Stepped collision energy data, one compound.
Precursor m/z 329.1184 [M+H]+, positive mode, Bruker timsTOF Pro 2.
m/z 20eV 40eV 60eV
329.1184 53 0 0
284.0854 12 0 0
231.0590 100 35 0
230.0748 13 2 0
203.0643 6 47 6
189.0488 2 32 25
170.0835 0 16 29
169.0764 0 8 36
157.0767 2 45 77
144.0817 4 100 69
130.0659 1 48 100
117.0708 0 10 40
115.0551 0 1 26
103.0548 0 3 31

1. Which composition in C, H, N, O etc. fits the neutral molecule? C15H16N6OS
2. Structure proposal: Cc1ccccc1-n1ccnc1SCC(=O)NCc1c[nH]nn1
3. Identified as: 2-{[1-(2-methylphenyl)-1H-imidazol-2-yl]sulfanyl}-N-[(1H-1,2,3-triazol-4-yl)methyl]acetamide
